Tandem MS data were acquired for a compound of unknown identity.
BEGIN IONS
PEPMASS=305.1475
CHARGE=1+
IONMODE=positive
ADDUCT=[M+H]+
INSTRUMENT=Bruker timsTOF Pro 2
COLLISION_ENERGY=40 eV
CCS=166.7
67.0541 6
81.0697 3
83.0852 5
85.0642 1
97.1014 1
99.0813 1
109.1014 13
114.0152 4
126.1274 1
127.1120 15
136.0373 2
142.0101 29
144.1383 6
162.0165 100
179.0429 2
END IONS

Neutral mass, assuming [M+H]+: 305.1475 - 1.0073 = 304.1402 Da.
Elemental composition C14H19F3N2O2 (+1.2 ppm, RDBE 5), picked from 30 formulas within 10 ppm.
Observed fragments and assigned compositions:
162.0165 C6H3F3NO+, loss of C8H17NO
144.1383 C8H18NO+, loss of C6H2F3NO
142.0101 C6H2F2NO+, loss of C8H18FNO
127.1120 C8H15O+, loss of C6H5F3N2O
109.1014 C8H13+, loss of C6H7F3N2O2
83.0852 C6H11+, loss of C8H9F3N2O2
67.0541 C5H7+, loss of C9H13F3N2O2
Here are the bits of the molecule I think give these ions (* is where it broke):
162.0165 *C(=O)c1ccc(C(F)(F)F)[nH]1
144.1383 *NCC1(CC)CCOCC1
127.1120 *CC1(CC)CCOCC1
Taken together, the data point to CCC1(CNC(=O)c2ccc(C(F)(F)F)[nH]2)CCOCC1 (C14H19F3N2O2).
Alternative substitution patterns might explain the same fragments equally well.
